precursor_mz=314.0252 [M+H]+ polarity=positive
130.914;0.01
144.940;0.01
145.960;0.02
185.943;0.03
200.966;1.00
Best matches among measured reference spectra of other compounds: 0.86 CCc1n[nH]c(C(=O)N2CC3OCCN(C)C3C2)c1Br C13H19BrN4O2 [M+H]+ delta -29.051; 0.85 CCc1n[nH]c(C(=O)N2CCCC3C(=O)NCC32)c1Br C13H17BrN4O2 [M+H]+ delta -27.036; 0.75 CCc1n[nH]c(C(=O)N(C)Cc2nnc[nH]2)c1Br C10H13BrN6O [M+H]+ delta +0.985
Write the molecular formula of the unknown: C10H12BrN5O2
Does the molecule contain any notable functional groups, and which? amide; pyrazole; aryl bromide
Give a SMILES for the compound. n1[nH]c(C(=O)N(C)Cc2ncon2)c(Br)c1CC
Which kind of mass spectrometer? Bruker timsTOF Pro 2
Which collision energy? 40 eV
CCS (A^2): 156.7
